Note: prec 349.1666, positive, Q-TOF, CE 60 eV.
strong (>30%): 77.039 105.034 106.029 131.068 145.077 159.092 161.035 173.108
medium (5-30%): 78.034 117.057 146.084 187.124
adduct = [M+H]+
formula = C20H20N4O2
smiles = Cc1cccc2c1N(C1CC1)CCN2C(=O)c1cc(-c2ccco2)[nH]n1
